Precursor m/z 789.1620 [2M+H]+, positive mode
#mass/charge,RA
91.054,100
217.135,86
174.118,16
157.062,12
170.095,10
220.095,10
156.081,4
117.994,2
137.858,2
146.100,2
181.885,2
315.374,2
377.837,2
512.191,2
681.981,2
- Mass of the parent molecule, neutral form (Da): 394.0754
- Which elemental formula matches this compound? C18H19ClN2O4S
- Calculated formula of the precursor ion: C36H39Cl2N4O8S2+
- Main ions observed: 156.081 C11H10N+, 91.054 C7H7+
- What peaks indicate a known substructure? 91.054 = benzyl/tropylium
- Output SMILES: O=C(NCc1ccccc1)C1CN(S(=O)(=O)c2ccccc2Cl)CCO1
- Compound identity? N-benzyl-4-(2-chlorobenzenesulfonyl)morpholine-2-carboxamide
- Which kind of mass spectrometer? Bruker timsTOF Pro 2
- Energy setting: 60 eV
